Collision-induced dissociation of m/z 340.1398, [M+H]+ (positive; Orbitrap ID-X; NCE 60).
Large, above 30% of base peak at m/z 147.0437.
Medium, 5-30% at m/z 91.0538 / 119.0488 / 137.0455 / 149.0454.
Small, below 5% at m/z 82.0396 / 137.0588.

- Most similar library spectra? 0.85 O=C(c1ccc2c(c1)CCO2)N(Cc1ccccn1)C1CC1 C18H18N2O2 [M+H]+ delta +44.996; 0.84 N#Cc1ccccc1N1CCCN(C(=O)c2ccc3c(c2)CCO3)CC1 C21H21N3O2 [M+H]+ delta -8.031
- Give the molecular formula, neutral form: C17H17N5O3
- Determine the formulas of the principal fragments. 149.0454 C6H5N4O+, 147.0437 C9H7O2+, 137.0455 C5H5N4O+, 119.0488 C8H7O+, 91.0538 C7H7+
- Total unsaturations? 12
- Candidate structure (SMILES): C(NC(=O)c1ccc(C(C)=O)cc1)c1nnc2c(OCC)nccn12
